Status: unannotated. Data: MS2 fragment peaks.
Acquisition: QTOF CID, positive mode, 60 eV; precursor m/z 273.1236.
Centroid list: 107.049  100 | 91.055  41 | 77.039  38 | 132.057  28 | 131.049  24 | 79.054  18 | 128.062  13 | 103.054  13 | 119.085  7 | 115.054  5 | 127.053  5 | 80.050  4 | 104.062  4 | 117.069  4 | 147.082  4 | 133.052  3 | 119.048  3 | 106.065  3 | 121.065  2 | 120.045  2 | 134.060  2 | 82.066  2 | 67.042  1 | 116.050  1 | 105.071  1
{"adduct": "[M+H]+", "formula": "C15H16N2O3", "smiles": "O=C(CC(c1ccc(O)cc1)C1CC1)Nc1cnoc1"}
